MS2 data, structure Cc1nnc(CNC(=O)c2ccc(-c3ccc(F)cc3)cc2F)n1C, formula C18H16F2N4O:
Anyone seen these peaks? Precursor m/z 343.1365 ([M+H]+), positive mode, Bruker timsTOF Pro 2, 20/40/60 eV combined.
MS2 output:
98.0716 = 2; 110.0716 = 19; 169.0452 = 12; 188.0437 = 35; 189.0510 = 21; 217.0464 = 100; 343.1373 = 73
CCS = 186.6
